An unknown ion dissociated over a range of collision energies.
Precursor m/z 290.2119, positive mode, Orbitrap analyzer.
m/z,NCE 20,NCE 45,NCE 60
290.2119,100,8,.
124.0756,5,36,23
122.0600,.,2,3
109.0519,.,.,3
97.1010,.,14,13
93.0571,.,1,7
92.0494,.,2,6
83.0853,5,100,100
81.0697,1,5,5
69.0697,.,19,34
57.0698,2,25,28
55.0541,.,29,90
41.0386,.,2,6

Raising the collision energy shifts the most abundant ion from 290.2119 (C18H28NO2+) to 83.0853 (C6H11+).
{"adduct": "[M+H]+", "fragments": "124.0756 C7H10NO+; 97.1010 C7H13+; 83.0853 C6H11+; 69.0697 C5H9+; 57.0698 C4H9+; 55.0541 C4H7+", "formula": "C18H27NO2", "class": "Monoterpenoids", "smiles": "c1(NC(=O)C2CC(C)CCC2C(C)C)ccc(OC)cc1"}
